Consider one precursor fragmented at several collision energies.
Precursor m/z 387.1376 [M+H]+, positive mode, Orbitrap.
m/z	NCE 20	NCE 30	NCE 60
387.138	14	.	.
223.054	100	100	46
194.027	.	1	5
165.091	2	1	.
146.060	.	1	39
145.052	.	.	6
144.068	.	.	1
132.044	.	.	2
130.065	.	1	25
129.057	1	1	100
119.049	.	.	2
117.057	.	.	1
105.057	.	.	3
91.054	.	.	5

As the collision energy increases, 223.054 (C10H11N2O2S+) gives way to 129.057 (C9H7N+) as the dominant ion.
FRAGMENTS: 223.054 C10H11N2O2S+; 146.060 C9H8NO+; 130.065 C9H8N+; 129.057 C9H7N+
FORMULA: C20H22N2O4S
SMILES: c1(OCC)ccc(C(CO)N(C)S(=O)(=O)c2cccc3cnccc23)cc1
NAME: N-[1-(4-ethoxyphenyl)-2-hydroxyethyl]-N-methylisoquinoline-5-sulfonamide
